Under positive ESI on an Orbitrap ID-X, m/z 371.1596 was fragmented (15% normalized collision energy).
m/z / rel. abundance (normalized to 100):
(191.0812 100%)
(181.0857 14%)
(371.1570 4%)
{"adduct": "[M+H]+", "neutral_mass": "370.1529", "precursor_ion": "C20H23N2O5+", "formula": "C20H22N2O5", "rdbe": "11", "smiles": "COc1ccc(C(=O)CCNc2ccc3c(c2)OC(C)C(=O)N3)cc1OC", "name": "7-{[3-(3,4-dimethoxyphenyl)-3-oxopropyl]amino}-2-methyl-2H-1,4-benzoxazin-3(4H)-one"}
